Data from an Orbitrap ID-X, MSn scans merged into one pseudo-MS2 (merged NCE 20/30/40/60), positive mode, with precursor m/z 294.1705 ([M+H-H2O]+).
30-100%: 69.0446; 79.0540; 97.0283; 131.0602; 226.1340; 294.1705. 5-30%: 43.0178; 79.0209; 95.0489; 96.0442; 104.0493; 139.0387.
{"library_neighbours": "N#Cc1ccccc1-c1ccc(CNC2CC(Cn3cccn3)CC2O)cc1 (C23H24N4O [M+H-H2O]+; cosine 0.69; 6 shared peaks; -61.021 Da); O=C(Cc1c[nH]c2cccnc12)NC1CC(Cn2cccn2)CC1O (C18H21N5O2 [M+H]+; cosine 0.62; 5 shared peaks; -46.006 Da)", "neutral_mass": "311.1746", "formula": "C17H21N5O", "rdbe": "10", "smiles": "OC1CC(Cn2cccn2)CC1NCc1cc2ccccn2n1"}
